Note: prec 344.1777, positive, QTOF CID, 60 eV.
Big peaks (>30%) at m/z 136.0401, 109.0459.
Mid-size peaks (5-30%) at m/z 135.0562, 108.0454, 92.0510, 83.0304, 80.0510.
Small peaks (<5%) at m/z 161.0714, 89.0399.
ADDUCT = [M+H]+
FRAGMENTS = 136.0401 C7H6NO2+, 109.0459 C7H6F+
DIAGNOSTIC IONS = 109.0459 = fluorobenzyl
FORMULA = C19H22FN3O2
SMILES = Cc1cc(=O)c(C(=O)N2CCCN(Cc3ccc(F)cc3)CC2)c[nH]1
